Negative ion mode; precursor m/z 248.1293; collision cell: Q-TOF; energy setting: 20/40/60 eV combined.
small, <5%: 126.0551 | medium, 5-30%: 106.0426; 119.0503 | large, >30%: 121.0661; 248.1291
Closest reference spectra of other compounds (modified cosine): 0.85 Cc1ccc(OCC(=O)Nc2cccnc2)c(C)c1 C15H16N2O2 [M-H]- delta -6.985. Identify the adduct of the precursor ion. [M-H]-. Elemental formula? C14H19NO3. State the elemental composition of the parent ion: C14H18NO3-. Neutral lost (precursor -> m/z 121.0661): C6H9NO2. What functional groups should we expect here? amide; phenol; alcohol; benzene ring. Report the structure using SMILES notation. CC(C(=O)NC1CCC(O)C1)c1cccc(O)c1.
